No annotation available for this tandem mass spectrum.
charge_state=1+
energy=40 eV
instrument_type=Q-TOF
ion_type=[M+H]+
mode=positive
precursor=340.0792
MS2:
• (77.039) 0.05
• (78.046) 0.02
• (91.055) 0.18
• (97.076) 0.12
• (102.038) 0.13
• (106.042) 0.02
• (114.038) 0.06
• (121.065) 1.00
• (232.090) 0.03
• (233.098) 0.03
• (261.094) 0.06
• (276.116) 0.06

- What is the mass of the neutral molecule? 339.0711
- Looking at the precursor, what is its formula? C14H18N3O3S2+
- Main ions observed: 121.065 C8H9O+; 91.055 C7H7+; 77.039 C6H5+
- Assignment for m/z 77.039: C6H5+
- What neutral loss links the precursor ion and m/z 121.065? C6H9N3O2S2
- Any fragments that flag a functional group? 91.055 = benzyl/tropylium; 77.039 = phenyl
- What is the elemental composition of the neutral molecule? C14H17N3O3S2
- Rings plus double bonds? 8
- Structural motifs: methoxy; aniline nitrogen; benzene ring; pyrrolidine
- Please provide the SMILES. s1c(N2CCCC2)nnc1S(=O)(=O)Cc1cccc(OC)c1
